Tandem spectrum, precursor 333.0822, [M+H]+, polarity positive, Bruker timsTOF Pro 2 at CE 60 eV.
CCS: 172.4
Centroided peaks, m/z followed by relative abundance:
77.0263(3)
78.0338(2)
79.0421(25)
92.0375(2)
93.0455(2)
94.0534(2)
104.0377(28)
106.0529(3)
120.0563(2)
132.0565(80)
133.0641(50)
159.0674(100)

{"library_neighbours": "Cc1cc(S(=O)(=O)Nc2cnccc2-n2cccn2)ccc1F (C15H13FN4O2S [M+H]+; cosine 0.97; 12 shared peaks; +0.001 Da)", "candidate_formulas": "C14H20O5S2 (-0.9 ppm), C15H13FN4O2S (+1.8 ppm), C18H18ClO2P (+4.9 ppm), C15H22ClO2PS (-5.2 ppm), C11H13FN4O7 (-5.7 ppm); 92 CHNOPSFCl formulas within 10 ppm", "formula": "C15H13FN4O2S", "rdbe": "11", "groups": "sulfonamide, benzene ring, pyridine, pyrazole, aryl fluoride", "smiles": "Cc1cc(F)ccc1S(=O)(=O)Nc1cnccc1-n1cccn1"}
